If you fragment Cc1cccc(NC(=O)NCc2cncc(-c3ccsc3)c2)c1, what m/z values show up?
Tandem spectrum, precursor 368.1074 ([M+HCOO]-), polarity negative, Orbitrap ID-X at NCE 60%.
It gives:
mass/charge,RelativeIntensity %,Ion
106.0656,100,C7H8N-
44.9977,66,
160.0218,6,C9H6NS-
215.0274,4,C11H7N2OS-
